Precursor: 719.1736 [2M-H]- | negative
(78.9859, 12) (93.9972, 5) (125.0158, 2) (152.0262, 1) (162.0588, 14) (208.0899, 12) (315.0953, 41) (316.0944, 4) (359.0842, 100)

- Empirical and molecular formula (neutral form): C15H21ClN2O4S
- Assign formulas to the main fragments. 208.0899 C12H15ClN-; 162.0588 C6H12NO2S-; 93.9972 CH4NO2S-; 78.9859 CH3O2S-
- Detected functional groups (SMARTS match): carboxylic acid; tertiary amine; sulfonamide; benzene ring; piperidine; aryl chloride
- Any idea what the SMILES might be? CN(Cc1cc(C(=O)O)ccc1Cl)C1CCN(S(C)(=O)=O)CC1
- What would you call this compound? 4-chloro-3-{[(1-methanesulfonylpiperidin-4-yl)(methyl)amino]methyl}benzoic acid
- Which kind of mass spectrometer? Bruker timsTOF Pro 2
- CE: 60 eV
- Collision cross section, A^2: 257.7
